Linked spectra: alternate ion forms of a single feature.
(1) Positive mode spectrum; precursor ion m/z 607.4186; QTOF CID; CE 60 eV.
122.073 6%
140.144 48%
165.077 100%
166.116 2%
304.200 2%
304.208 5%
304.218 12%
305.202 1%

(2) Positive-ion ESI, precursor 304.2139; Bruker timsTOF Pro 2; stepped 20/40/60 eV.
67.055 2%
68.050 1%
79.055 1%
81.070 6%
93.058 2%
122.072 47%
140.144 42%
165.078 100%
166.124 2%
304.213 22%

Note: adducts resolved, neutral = 303.2057 from 607.4186 as [2M+H]+, 303.2066 from 304.2139 as [M+H]+.
Question: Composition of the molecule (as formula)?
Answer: C16H25N5O
Question: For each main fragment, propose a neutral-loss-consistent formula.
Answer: from the [2M+H]+ precursor, 165.077 C7H9N4O+; 140.144 C9H18N+; 122.073 C6H8N3+
Question: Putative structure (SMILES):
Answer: O=C(NCc1nnc2n1CCC2)N1CCC2CCCCC2C1
